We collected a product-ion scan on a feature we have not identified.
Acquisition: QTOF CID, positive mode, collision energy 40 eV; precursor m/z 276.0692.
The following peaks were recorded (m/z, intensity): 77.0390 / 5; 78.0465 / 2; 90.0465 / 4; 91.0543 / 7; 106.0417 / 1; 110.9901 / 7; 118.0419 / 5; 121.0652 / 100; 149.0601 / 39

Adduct [M+H]+ -> M = 276.0692 - 1.0073 = 275.0619 Da
Taking C14H13NO3S from the 35 candidates at 10 ppm (+1.1 ppm error, RDBE 9).
Proposed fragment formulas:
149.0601 C9H9O2+, loss of C5H5NOS
121.0652 C8H9O+, loss of C6H5NO2S
118.0419 C8H6O+, loss of C6H8NO2S
110.9901 C5H3OS+, loss of C9H11NO2
91.0543 C7H7+, loss of C7H7NO3S; benzyl/tropylium
Parts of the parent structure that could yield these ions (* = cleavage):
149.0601 *Cc1ccc(C(=O)OC)cc1
121.0652 *Cc1ccc(C(*)=O)cc1
118.0419 *Cc1ccc(C(*)=O)cc1
110.9901 *C(=O)c1ccsc1
ID: COC(=O)c1ccc(CNC(=O)c2ccsc2)cc1  FORMULA: C14H13NO3S
